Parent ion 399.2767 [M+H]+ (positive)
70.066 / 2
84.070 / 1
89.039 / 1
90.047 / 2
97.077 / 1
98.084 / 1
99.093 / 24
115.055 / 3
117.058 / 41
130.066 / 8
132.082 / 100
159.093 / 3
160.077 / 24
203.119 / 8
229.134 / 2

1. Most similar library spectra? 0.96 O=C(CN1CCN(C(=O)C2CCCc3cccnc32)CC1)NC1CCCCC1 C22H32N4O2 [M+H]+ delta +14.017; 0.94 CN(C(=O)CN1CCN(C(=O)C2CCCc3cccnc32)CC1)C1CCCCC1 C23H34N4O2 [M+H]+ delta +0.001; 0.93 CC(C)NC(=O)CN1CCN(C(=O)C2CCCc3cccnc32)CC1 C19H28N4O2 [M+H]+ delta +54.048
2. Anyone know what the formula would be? C23H34N4O2
3. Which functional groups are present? amide; tertiary amine; pyridine; piperazine
4. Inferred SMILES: CC1CCC(NC(=O)CN2CCN(C(=O)C3CCCc4cccnc43)CC2)CC1
5. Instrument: Bruker timsTOF Pro 2
6. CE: 60 eV
7. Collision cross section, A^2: 201.4
